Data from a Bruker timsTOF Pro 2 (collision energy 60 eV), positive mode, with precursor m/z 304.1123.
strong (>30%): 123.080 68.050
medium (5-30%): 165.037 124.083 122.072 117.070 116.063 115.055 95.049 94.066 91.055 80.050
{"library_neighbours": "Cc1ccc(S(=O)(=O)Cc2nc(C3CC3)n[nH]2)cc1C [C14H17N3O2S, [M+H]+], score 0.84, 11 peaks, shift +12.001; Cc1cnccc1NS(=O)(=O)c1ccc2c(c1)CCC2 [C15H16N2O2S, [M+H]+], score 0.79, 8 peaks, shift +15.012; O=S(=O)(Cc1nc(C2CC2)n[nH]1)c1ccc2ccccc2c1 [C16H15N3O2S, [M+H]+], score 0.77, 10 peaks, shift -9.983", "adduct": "[M+H]+", "formula": "C15H17N3O2S", "fragments": "117.070 C9H9+, 116.063 C9H8+, 115.055 C9H7+", "diagnostic_ions": "91.055 = benzyl/tropylium", "smiles": "O=S(=O)(Cc1nc(C2CC2)n[nH]1)c1ccc2c(c1)CCC2"}
